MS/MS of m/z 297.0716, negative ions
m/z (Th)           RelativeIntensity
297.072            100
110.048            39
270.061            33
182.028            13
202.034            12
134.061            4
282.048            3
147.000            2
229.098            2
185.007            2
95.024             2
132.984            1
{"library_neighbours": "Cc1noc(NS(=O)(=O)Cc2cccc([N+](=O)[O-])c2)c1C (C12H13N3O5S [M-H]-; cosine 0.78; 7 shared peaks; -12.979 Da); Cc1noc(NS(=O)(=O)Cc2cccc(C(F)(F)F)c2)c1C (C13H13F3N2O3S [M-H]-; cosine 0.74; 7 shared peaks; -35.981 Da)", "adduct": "[M-H]-", "formula": "C13H15FN2O3S", "fragments": "202.034 C8H9FNO2S-; 182.028 C8H8NO2S-; 110.048 C5H6N2O-", "rdbe": "7", "groups": "sulfonamide; benzene ring; aryl fluoride", "name": "N-(3,4-dimethyl-1,2-oxazol-5-yl)-1-(2-fluoro-4-methylphenyl)methanesulfonamide", "smiles": "Cc1ccc(CS(=O)(=O)Nc2onc(C)c2C)c(F)c1", "instrument": "Bruker timsTOF Pro 2", "collision_energy": "20 eV", "ccs": "243.7"}
